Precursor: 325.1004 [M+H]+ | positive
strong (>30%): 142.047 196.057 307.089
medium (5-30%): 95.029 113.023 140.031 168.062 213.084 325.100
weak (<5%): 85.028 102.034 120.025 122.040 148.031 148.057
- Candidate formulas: C15H14F2N2O4 (+3.0 ppm), C12H22Cl2N4S (-3.4 ppm), C8H19F3N4O2S2 (+9.2 ppm); 74 CHNOPSFCl formulas within 10 ppm
- what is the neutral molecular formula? C15H14F2N2O4
- Looking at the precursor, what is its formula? C15H15F2N2O4+
- Assign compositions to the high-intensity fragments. 307.089 C15H13F2N2O3+, 213.084 C10H11F2N2O+, 196.057 C10H8F2NO+, 142.047 C7H6F2N+, 140.031 C7H4F2N+
- What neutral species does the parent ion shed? H2O (water) to 307.089
- Please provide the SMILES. O=C(O)C1CC1C(=O)NC1CCN(c2c(F)cccc2F)C1=O
- Instrument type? Bruker timsTOF Pro 2
- Which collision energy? 20/40/60 eV combined
- CCS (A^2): 174.7
